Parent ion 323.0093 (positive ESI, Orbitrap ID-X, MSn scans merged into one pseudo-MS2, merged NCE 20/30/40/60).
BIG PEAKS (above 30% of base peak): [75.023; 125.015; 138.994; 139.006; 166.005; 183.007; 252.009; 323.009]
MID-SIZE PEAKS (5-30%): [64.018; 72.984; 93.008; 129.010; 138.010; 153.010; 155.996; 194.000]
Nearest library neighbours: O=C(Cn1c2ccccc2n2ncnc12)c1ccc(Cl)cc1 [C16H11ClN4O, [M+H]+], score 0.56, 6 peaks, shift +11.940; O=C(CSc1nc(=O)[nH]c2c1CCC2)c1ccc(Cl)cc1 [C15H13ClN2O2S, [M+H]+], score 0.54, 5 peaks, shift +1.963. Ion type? [M+H]+. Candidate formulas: C13H7ClF4O3 (+0.1 ppm), C8H13ClF2N2O3S2 (-1.2 ppm), C13H8Cl2N4O2 (-1.3 ppm), C7H9ClF2N2O8 (+1.5 ppm), C15H9F2O2PS (-2.7 ppm); 51 CHNOPSFCl formulas within 5 ppm. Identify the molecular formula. C13H8Cl2N4O2. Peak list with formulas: 183.007 C6H4ClN4O+; 138.994 C7H4ClO+; 125.015 C7H6Cl+. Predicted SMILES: O=C(Cn1nc2ccc(Cl)nn2c1=O)c1ccc(Cl)cc1.
